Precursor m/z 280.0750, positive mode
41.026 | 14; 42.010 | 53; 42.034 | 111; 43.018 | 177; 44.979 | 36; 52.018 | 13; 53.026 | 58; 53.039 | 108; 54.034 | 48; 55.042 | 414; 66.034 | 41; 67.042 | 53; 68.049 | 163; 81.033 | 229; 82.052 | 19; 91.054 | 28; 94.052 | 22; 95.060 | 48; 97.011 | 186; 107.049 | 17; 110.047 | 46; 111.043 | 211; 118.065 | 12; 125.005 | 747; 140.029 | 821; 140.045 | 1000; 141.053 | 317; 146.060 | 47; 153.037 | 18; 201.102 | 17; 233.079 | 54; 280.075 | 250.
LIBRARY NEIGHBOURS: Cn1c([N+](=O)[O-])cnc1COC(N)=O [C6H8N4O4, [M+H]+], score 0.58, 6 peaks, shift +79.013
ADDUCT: [M+H]+
FORMULA: C12H13N3O3S
FRAGMENTS: 140.045 C5H6N3O2+, 140.029 C7H8OS+, 125.005 C6H5OS+
CLASS: Imidazoles
SMILES: CSc1ccc(OCc2ncc([N+](=O)[O-])n2C)cc1
NAME: Fexinidazole
INSTRUMENT: Orbitrap ID-X, MSn scans merged into one pseudo-MS2
COLLISION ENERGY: stepped or merged NCE 20/30/40/60
